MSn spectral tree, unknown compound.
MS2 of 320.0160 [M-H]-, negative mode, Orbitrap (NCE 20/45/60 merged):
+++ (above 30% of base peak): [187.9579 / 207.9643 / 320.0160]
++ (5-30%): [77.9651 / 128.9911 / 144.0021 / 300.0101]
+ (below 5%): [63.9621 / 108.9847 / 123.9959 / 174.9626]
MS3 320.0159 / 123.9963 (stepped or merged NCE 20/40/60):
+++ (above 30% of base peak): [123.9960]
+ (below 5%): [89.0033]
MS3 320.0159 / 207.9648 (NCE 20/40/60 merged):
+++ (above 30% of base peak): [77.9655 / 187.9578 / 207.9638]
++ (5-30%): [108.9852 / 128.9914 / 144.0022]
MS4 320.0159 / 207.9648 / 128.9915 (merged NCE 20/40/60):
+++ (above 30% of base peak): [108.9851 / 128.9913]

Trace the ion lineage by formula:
C12H12ClFNO4S-, minus C6H8O2 gives C6H4ClFNO2S-, minus HNO2S gives C6H3ClF-
Composition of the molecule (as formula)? C12H13ClFNO4S. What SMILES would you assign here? O=C(O)C1CCC(NS(=O)(=O)c2ccc(Cl)cc2F)C1. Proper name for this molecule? rac-(1R,3S)-3-(4-chloro-2-fluorobenzenesulfonamido)cyclopentane-1-carboxylic acid.
